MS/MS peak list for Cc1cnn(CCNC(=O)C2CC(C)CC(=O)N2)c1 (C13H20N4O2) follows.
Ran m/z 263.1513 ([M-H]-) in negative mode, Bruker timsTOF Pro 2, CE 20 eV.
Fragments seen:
strong (>30%): 263.1524 81.0465 181.0981
weak (<5%): 155.0824
Collision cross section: 167.0
